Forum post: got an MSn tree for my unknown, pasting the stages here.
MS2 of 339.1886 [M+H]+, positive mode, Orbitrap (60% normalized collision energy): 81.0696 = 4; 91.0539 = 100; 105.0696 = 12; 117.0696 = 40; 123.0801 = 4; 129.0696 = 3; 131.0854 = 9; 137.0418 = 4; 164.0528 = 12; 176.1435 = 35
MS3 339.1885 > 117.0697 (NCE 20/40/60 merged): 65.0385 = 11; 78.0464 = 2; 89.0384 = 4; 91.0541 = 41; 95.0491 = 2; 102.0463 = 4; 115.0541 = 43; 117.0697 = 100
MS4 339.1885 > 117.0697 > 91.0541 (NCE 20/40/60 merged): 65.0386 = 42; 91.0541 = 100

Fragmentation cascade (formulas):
C21H27N2S+ -(C12H18N2S)-> C9H9+ -(C2H2)-> C7H7+
Candidate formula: C21H26N2S. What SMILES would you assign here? Cc1cc(C)cc(NC(=S)N2CCC(Cc3ccccc3)CC2)c1.
